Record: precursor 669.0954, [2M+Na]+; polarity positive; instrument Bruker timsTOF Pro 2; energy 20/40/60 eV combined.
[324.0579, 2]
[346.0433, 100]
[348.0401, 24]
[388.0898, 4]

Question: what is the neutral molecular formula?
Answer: C13H13ClF3NO3
Question: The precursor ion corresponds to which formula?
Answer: C26H26Cl2F6N2NaO6+
